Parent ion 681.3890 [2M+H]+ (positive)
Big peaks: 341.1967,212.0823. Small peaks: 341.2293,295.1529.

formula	C19H24N4O2
rdbe	10
smiles	c1(-c2nc(C3CC3)n[nH]2)ccc(C(=O)N2CCCC(OCC)C2)cc1
instrument	Bruker timsTOF Pro 2
collision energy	20/40/60 eV combined
ccs	268.7
